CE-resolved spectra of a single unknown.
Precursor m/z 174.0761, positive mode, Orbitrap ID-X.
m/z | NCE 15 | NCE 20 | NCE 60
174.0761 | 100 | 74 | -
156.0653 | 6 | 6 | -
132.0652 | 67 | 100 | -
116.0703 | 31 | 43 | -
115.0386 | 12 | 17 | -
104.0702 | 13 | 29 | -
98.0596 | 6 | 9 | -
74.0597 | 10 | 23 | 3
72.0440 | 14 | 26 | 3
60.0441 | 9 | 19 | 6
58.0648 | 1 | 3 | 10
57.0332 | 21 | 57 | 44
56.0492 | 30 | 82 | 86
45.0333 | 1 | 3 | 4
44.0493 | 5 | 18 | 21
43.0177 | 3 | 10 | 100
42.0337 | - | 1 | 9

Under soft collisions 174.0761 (C7H12NO4+) leads; under hard collisions 43.0177 (C2H3O+) leads.
The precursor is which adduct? [M+H]+
Candidate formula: C7H11NO4
Suggested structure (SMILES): CC(=O)N1CC(OCC(=O)O)C1
Exam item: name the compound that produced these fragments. 2-[(1-acetylazetidin-3-yl)oxy]acetic acid
